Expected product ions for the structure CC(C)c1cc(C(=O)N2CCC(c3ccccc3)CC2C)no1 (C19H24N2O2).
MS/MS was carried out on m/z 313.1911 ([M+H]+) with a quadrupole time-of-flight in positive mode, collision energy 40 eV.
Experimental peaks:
large (> 30 %): 91.055 [C7H7+], 117.070 [C9H9+], 138.056 [C7H8NO2+] | medium (5–30 %): 105.070 [C8H9+], 115.055 [C9H7+], 131.086 [C10H11+] | small (≤ 5 %): 71.049, 81.070 [C6H9+], 94.065 [C6H8N+], 110.060 [C6H8NO+], 167.082 [C8H11N2O2+]
